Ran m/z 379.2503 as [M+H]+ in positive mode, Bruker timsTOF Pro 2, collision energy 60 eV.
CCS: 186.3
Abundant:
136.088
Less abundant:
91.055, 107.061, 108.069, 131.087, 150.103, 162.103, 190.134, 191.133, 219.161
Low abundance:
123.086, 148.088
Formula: C23H30N4O
Which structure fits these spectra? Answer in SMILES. Cc1cc(N2CCC(N(C)C(=O)CC3CC3c3ccccc3)CC2)nc(C)n1
Common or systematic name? N-[1-(2,6-dimethylpyrimidin-4-yl)piperidin-4-yl]-N-methyl-2-[(1S,2R)-2-phenylcyclopropyl]acetamide
